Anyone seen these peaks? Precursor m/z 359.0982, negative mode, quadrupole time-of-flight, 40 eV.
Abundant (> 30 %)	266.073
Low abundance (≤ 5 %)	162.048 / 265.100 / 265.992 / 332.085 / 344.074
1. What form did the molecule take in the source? [M-H]-
2. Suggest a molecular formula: C17H17FN4O2S
3. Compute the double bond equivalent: 11
4. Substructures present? sulfonamide, benzene ring, pyrimidine, aryl fluoride
5. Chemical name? 4-{1-[(8-fluoroquinazolin-4-yl)amino]ethyl}-N-methylbenzene-1-sulfonamide
6. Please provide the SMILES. CNS(=O)(=O)c1ccc(C(C)Nc2ncnc3c(F)cccc23)cc1
